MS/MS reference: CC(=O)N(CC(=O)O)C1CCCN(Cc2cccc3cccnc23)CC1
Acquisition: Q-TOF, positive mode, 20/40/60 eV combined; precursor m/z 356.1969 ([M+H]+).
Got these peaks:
strong (>30%): 142.066 [C10H8N+] 356.199 [C20H26N3O3+]
medium (5-30%): 115.055 239.155 [C16H19N2+]
weak (<5%): 116.051 141.058 [C10H7N+]
